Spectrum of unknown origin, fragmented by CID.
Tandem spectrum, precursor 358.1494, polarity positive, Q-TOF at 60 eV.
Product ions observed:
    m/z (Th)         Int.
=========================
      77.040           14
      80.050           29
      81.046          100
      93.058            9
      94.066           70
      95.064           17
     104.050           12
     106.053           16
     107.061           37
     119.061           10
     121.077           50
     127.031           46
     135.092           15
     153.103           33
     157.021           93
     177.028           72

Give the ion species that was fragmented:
[M+H]+
State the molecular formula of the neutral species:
C15H18F3N5O2
Tentative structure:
O=C(NCC1CCCOC1c1cn[nH]c1)c1ccnn1CC(F)(F)F
